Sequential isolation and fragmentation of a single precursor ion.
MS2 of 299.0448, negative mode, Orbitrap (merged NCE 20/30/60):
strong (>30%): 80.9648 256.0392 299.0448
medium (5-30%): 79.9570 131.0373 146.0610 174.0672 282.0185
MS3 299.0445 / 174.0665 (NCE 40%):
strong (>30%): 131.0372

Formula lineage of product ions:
C10H11N4O5S-, minus CH3NO4S gives C9H8N3O-
{"adduct": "[M-H]-", "formula": "C10H12N4O5S", "class": "Indoles and derivatives", "smiles": "CN1c2cc(O)c(N=NC(N)=O)cc2CC1S(=O)(=O)O", "name": "Carbazochrome sulfonic acid"}
